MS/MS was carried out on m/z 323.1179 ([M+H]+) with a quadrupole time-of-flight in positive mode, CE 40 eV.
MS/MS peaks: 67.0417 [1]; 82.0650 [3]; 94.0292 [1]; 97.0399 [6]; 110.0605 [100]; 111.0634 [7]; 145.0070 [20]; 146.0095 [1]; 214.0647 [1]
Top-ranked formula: C14H18N4O3S. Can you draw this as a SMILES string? Cc1ncccc1OC1CCN(S(=O)(=O)c2ccnn2C)C1. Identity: 2-methyl-3-({1-[(1-methyl-1H-pyrazol-5-yl)sulfonyl]pyrrolidin-3-yl}oxy)pyridine.
